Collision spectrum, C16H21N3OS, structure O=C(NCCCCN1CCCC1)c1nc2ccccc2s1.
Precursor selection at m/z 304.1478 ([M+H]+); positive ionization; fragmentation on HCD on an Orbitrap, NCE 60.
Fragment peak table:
**MAJOR, > 30 %** 55.054; 98.060; 126.128; 136.021; 169.134
**MODERATE, 5–30 %** 70.065; 72.081; 84.081; 161.017; 162.001; 191.027
**MINOR, ≤ 5 %** 73.065; 134.006; 233.074
